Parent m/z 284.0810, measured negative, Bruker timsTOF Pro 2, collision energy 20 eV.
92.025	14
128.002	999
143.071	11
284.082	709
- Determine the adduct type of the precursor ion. [M-H]-
- So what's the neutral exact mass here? 285.0880
- From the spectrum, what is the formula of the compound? C12H16ClN3O3
- Major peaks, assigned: 128.002 C4H3ClN3-
- Tentative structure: O=C(O)C(CNc1ncc(Cl)cn1)C1CCOCC1
